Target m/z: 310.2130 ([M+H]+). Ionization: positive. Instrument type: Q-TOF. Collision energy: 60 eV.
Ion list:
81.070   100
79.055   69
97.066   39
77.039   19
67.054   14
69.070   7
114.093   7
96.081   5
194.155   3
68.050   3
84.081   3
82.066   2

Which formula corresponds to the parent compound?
C16H27N3O3
Tentative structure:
COC1CCC(NC(c2nc(C)no2)C2CCOCC2)CC1
